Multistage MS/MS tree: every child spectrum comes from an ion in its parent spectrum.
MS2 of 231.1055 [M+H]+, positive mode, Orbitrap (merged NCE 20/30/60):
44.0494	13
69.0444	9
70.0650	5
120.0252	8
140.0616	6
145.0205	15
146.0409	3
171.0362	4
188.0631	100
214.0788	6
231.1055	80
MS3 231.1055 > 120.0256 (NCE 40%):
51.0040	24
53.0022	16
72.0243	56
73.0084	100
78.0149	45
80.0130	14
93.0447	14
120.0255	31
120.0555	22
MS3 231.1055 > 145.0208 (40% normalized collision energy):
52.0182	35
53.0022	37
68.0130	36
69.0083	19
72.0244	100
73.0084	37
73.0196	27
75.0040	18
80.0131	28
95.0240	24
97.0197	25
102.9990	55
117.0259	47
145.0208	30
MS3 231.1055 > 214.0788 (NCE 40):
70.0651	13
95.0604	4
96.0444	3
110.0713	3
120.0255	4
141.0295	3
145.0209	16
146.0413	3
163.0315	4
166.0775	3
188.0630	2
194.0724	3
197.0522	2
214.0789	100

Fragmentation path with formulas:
C9H13F2N4O+ -(C4H10N2)-> C5H3F2N2O+
C9H13F2N4O+ -(H3N)-> C9H10F2N3O+
1. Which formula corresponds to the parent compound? C9H12F2N4O
2. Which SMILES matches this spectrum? O=c1cc(C(F)F)[nH]c(N2CCNCC2)n1
